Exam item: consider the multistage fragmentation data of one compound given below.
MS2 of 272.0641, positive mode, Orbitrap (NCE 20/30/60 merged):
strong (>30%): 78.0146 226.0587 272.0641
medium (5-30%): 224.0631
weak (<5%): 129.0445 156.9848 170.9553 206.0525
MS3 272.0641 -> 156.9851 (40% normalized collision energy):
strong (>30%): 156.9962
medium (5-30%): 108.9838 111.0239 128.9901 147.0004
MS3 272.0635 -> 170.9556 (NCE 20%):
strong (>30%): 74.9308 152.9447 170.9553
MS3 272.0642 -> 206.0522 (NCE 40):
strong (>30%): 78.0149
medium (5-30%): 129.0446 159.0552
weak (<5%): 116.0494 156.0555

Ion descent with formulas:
C11H9F3N3O2+ -(CH3FO2)-> C10H6F2N3+
- Adduct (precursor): [M+H]+
- Molecular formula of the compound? C11H8F3N3O2
- Report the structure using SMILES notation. C(F)(F)(F)c1nc(NCC(=O)O)c2ccccc2n1
